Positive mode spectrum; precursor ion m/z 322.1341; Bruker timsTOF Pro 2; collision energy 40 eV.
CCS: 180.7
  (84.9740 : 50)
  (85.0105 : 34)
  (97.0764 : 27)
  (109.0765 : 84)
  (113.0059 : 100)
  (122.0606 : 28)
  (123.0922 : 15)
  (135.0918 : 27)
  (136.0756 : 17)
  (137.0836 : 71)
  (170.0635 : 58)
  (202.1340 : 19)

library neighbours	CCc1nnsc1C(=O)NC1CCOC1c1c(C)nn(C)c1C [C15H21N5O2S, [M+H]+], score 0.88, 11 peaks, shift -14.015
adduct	[M+H]+
neutral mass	321.1259
formula	C14H19N5O2S
smiles	Cn1ncc(C2OCCC2NC(=O)c2snnc2CC)c1C
name	N-[(2R,3S)-2-(1,5-dimethyl-1H-pyrazol-4-yl)oxolan-3-yl]-4-ethyl-1,2,3-thiadiazole-5-carboxamide
